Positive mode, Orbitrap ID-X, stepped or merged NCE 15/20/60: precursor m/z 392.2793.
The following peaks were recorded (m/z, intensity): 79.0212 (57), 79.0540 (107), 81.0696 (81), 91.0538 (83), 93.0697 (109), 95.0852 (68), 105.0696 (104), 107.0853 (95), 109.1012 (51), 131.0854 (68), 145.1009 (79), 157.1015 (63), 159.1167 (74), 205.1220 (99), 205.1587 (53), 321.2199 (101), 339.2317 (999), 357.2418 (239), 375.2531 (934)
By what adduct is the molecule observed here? [M+NH4]+
Which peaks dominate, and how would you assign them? 375.2531 C23H35O4+; 357.2418 C23H33O3+; 339.2317 C23H31O2+; 93.0697 C7H9+; 79.0540 C6H7+
Give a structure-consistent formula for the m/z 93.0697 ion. C7H9+
Losses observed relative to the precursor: H3N (ammonia from the adduct) to 375.2531
Top-ranked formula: C23H34O4
Rings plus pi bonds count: 7
Class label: Lipids and lipid-like molecules > Steroids and steroid derivatives > Steroid lactones
Where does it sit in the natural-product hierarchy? Terpenoids; Steroids; Cardenolides
What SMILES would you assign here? CC12CCC(O)CC1CCC1C2CCC2(C)C(C3=CC(=O)OC3)CCC12O
Name: Uzarigenin
Usual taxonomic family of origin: Apocynaceae
